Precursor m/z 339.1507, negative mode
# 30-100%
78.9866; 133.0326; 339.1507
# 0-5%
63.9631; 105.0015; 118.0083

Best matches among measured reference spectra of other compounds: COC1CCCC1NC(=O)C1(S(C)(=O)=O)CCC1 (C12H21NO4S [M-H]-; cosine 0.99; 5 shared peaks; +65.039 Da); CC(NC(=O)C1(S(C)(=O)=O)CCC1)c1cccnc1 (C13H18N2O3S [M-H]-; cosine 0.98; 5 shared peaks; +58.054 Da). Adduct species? [M-H]-. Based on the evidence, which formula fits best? C15H24N4O3S. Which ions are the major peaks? 133.0326 C5H9O2S-, 78.9866 CH3O2S-, 63.9631 O2S-. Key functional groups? amide; sulfone; piperidine; pyrazole. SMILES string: Cn1nccc1N1CCCC(NC(=O)C2(S(C)(=O)=O)CCC2)C1. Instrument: Bruker timsTOF Pro 2. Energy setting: 20/40/60 eV combined. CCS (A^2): 181.2.
